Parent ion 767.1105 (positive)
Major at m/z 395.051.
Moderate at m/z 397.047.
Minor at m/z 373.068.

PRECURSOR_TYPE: [2M+Na]+. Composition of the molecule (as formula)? C15H12ClF3N4O2. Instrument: Bruker timsTOF Pro 2. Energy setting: 20 eV. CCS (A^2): 245.6.
